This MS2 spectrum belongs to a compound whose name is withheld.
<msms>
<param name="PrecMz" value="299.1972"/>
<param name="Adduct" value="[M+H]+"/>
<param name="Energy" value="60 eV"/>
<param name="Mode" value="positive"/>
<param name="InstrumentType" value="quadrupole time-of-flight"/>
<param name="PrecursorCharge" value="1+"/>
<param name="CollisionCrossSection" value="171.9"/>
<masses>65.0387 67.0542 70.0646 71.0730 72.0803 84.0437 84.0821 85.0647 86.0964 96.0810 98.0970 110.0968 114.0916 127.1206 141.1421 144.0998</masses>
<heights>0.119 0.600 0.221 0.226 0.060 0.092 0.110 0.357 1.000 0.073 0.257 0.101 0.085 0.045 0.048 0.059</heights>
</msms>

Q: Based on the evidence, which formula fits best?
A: C15H26N2O4
Q: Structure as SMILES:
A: O(CC(=O)N1C(C)C(=O)N(C)C(C)C1C)CC1CCCO1
